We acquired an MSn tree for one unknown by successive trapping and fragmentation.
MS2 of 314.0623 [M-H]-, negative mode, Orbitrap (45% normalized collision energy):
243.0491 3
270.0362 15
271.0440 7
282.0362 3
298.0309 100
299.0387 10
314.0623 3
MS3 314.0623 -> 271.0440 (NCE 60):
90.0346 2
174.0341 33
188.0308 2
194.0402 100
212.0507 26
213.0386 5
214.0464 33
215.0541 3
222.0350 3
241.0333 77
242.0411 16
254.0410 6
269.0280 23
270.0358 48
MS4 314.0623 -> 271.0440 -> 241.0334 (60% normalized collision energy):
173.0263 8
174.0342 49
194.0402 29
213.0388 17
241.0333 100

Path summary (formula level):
C17H10F2NO3- -(C2H3O)-> C15H7F2NO2- -(CH2O)-> C14H5F2NO-
Molecular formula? C17H11F2NO3. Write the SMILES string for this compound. O=C(c1ccc(OC)cc1)c1c[nH]c2cc(F)c(F)cc2c1=O.
